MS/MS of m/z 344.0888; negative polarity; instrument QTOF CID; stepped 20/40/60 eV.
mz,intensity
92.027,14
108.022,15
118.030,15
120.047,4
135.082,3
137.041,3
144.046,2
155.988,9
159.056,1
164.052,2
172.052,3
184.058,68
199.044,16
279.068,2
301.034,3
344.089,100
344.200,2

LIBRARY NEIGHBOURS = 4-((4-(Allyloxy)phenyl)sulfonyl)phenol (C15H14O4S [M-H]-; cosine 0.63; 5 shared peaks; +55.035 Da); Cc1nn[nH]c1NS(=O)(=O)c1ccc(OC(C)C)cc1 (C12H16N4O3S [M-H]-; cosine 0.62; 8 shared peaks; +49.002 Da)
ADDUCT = [M-H]-
FORMULA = C14H17F2N3O3S
FRAGMENTS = 199.044 C9H11O3S-; 135.082 C9H11O-
SMILES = CC(C)Oc1ccc(S(=O)(=O)Nc2cnn(CC(F)F)c2)cc1
